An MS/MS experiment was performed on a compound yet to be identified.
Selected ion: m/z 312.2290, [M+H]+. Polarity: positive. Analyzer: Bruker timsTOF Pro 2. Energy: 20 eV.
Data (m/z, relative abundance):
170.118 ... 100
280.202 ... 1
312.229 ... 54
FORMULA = C16H29N3O3
SMILES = CCN1CCN(C(=O)C(C)N2CCC(C(=O)OC)CC2)CC1
